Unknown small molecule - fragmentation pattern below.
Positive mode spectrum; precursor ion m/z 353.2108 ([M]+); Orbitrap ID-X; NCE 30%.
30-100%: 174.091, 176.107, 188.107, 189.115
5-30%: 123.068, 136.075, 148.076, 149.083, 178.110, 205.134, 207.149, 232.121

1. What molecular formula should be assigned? C21H27N3O2
2. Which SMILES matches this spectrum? COc1ccccc1N1CCC(CNC(=O)c2cc3c([nH]2)CCCC3)C1
